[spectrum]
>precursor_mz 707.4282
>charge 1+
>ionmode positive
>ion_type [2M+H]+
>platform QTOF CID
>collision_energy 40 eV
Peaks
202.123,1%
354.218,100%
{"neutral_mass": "353.2103", "formula": "C21H27N3O2", "precursor_ion": "C42H55N6O4+", "fragments": "354.218 C21H28N3O2+", "smiles": "c1(C)nc2ccccc2c(NC(=O)C2CCCN(C(C)=O)C2)c1C(C)C"}
